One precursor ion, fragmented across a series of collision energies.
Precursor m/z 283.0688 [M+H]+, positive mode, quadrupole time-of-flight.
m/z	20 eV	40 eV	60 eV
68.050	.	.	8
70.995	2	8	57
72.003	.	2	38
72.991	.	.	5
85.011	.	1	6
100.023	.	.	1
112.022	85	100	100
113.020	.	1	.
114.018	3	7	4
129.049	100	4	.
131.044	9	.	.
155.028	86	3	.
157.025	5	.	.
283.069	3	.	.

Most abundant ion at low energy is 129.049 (C5H9N2S+); at high energy it is 112.022 (C5H6NS+).
1. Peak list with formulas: 155.028 C6H7N2OS+, 129.049 C5H9N2S+, 112.022 C5H6NS+
2. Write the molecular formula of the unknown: C11H14N4OS2
3. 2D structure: Cc1csc(CNC(=O)NCc2csc(C)n2)n1
